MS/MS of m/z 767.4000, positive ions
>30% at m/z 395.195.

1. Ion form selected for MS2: [2M+Na]+
2. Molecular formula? C21H28N2O4
3. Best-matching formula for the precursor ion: C42H56N4NaO8+
4. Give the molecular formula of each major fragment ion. 395.195 C21H28N2NaO4+
5. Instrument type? Bruker timsTOF Pro 2
6. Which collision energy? stepped 20/40/60 eV
7. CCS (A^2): 269.9
